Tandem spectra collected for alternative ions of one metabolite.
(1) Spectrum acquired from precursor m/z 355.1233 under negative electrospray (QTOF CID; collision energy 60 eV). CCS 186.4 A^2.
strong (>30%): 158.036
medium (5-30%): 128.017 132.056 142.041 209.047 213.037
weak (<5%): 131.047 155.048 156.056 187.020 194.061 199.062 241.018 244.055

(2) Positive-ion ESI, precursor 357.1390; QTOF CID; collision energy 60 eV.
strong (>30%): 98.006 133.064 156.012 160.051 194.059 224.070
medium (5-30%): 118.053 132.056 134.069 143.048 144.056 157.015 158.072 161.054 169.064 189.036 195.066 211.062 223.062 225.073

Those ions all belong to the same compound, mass 356.1306 from 355.1233 as [M-H]-; 356.1317 from 357.1390 as [M+H]+.
Question: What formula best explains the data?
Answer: C18H20N4O2S
Question: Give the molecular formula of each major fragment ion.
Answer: from the [M-H]- precursor, 158.036 C8H4N3O-, 156.056 C9H6N3-, 142.041 C8H4N3-, 132.056 C7H6N3-, 128.017 C5H6NOS-
Question: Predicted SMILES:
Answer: COCc1nc(C(=O)Nc2nc3ccccc3n2C2CCCC2)cs1
